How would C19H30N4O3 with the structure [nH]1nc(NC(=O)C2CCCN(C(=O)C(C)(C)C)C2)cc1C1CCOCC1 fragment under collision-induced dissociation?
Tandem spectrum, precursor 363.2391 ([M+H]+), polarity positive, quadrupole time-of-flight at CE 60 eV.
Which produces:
productMz: [84.0817, 96.0568, 96.0813, 108.0560, 110.0718, 112.0768, 122.0715, 133.0767, 138.1033, 150.1029, 168.1134, 168.1387]
int: [77, 17, 15, 9, 12, 74, 10, 12, 32, 48, 100, 43]
assignment: ["C5H10N+", "C4H6N3+", "C6H10N+", "C5H6N3+", "C5H8N3+", "C6H10NO+", "C6H8N3+", "C8H9N2+", "C7H12N3+", "C8H12N3+", null, "C10H18NO+"]
